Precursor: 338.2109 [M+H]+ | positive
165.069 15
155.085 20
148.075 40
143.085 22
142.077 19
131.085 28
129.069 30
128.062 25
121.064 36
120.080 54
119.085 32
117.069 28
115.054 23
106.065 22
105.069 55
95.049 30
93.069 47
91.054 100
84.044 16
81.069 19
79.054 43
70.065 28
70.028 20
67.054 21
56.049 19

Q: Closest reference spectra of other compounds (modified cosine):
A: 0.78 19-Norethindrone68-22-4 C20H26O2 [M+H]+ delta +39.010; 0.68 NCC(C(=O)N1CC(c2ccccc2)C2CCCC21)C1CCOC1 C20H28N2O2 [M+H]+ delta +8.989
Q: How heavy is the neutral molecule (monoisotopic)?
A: 337.2042
Q: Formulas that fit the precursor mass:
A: C14H31N3O4S (+0.3 ppm), C12H25F2N7O2 (-0.5 ppm), C22H27NO2 (-1.6 ppm), C17H30F3NS (-4.4 ppm); 13 CHNOPSFCl formulas within 5 ppm
Q: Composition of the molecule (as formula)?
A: C22H27NO2
Q: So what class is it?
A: Lipids and lipid-like molecules > Steroids and steroid derivatives > Estrane steroids
Q: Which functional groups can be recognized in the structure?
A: alcohol, alkyne, steroid-type tetracycle
Q: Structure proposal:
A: C#CC1(O)CCC2C3CCC4=Cc5oncc5CC4(C)C3CCC21C
Q: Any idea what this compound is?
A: Danatrol
Q: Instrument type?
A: Orbitrap ID-X
Q: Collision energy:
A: NCE 60
